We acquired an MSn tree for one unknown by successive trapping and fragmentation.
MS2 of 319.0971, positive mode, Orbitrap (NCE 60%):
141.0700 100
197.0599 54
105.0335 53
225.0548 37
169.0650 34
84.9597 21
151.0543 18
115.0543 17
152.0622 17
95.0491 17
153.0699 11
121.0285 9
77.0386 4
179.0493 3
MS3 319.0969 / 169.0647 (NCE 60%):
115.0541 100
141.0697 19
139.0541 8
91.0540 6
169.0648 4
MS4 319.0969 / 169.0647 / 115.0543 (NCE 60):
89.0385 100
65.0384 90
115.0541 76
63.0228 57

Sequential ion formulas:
C20H15O4+, minus C8H6O3 gives C12H9O+, minus C3H2O gives C9H7+
{"adduct": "[M+H]+", "formula": "C20H14O4", "name": "phenolphthalein", "smiles": "O=C1OC(c2ccc(O)cc2)(c2ccc(O)cc2)c2ccccc21"}
